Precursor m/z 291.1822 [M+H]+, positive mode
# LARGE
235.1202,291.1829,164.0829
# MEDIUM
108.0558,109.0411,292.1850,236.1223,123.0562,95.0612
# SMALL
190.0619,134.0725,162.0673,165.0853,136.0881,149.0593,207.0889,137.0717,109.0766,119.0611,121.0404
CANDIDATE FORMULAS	C8H22N10S (-0.1 ppm), C15H22N4O2 (+2.2 ppm), C15H30OS2 (+3.8 ppm), C14H27ClN2O2 (-4.1 ppm), C8H19FN10O (+7.5 ppm); 11 CHNOPSFCl formulas within 10 ppm
FORMULA	C15H22N4O2
PRECURSOR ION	C15H23N4O2+
FRAGMENTS	235.1202 C11H15N4O2+, 164.0829 C8H10N3O+, 123.0562 C6H7N2O+
NEUTRAL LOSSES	C4H8 (butene) to 235.1202
NAME	N-tert-butyl-N-ethyl-4-methyl-2-(1-methyl-1H-pyrazol-4-yl)-1,3-oxazole-5-carboxamide
SMILES	CC(C)(C)N(CC)C(=O)c1oc(-c2cnn(C)c2)nc1C
INSTRUMENT	Bruker timsTOF Pro 2
COLLISION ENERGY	stepped 20/40/60 eV
CCS	174.4
